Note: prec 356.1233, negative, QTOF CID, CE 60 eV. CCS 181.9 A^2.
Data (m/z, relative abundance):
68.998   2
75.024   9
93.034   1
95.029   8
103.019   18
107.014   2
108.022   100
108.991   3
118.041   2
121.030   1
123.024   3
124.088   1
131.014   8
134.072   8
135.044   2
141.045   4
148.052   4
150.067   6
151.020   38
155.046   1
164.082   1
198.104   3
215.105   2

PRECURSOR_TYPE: [M-H]-. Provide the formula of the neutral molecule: C16H18F3N3O3. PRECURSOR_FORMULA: C16H17F3N3O3-. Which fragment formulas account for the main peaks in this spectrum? 151.020 C8H4FO2-; 103.019 C7H3O-; 75.024 C6H3-. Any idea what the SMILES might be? CC(C)c1cc(NC(=O)COc2ccccc2OCC(F)(F)F)[nH]n1.
